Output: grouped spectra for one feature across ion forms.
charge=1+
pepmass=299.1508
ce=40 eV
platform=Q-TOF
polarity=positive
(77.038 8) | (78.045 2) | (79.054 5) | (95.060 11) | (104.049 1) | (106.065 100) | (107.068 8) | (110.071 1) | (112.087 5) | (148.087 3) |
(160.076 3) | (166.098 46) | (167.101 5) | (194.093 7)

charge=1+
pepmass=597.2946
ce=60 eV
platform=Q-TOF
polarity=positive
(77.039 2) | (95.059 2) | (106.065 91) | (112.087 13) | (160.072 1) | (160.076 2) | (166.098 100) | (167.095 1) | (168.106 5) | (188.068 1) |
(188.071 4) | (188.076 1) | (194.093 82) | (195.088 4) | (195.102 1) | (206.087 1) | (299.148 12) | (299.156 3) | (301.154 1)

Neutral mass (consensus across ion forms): 298.1435 from 299.1508 as [M+H]+, 298.1437 from 597.2946 as [2M+H]+
What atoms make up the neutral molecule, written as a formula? C16H18N4O2. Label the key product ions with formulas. from the [2M+H]+ precursor, 194.093 C9H12N3O2+; 188.071 C11H10NO2+; 166.098 C8H12N3O+; 112.087 C5H10N3+; 106.065 C7H8N+. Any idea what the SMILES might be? Cc1n[nH]c(C)c1NC(=O)C1CC(=O)N(c2ccccc2)C1.
